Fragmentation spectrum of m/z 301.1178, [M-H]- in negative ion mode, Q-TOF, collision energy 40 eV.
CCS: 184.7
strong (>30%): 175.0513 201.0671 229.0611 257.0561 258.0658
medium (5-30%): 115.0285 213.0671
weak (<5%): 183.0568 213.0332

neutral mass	302.1267
formula	C16H18N2O4
groups	amide, methoxy, benzene ring, pyridine
smiles	CCOc1ccc(OC)cc1NC(=O)c1ccc(=O)n(C)c1
name	N-(2-ethoxy-5-methoxyphenyl)-1-methyl-6-oxo-1,6-dihydropyridine-3-carboxamide
